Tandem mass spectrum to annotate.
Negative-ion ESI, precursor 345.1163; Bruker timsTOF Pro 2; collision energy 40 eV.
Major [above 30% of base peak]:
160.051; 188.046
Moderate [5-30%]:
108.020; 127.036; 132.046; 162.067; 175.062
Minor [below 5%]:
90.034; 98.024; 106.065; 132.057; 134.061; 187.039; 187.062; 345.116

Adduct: [M-H]-
Neutral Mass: 346.1241
Precursor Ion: C17H15F2N4O2-
Fragments: 188.046 C9H6N3O2-, 175.062 C8H7N4O-, 162.067 C8H8N3O-, 160.051 C8H6N3O-, 127.036 C7H5F2-
Formula: C17H16F2N4O2
Rdbe: 11
Groups: amide; benzene ring; pyrazole; pyrimidine; aryl fluoride
Smiles: c1c(F)cc(CCNC(=O)Cc2c(C)[nH]c3ccnn3c2=O)cc1F
